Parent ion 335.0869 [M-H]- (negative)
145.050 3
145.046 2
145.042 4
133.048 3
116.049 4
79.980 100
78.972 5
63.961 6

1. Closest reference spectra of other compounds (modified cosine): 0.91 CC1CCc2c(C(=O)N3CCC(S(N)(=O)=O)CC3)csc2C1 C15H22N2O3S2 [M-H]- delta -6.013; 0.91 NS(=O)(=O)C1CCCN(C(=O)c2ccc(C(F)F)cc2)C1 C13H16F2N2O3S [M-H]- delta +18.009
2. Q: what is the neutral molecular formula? C16H17FN2O3S
3. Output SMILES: NS(=O)(=O)C1CCCN(C(=O)c2ccc(F)c3ccccc23)C1
4. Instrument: Bruker timsTOF Pro 2
5. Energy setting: 40 eV
6. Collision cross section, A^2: 195.2
